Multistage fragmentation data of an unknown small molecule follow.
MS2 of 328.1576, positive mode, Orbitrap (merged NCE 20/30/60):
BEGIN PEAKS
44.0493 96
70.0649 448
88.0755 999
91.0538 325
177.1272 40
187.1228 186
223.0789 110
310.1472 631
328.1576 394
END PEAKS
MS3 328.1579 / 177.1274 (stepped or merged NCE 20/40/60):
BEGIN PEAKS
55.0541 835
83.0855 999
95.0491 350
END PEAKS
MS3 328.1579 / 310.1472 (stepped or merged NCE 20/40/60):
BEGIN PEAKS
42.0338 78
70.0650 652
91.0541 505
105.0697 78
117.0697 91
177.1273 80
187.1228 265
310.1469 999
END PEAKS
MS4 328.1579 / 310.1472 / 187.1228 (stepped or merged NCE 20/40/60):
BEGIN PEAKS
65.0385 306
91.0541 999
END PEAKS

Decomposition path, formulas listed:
C16H26NO4S+, minus H2O gives C16H24NO3S+
What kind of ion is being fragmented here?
[M+H]+
Give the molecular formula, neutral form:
C16H25NO4S
Assigned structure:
O=S(=O)(c1ccc(C2CCCCC2)cc1)N(CCO)CCO
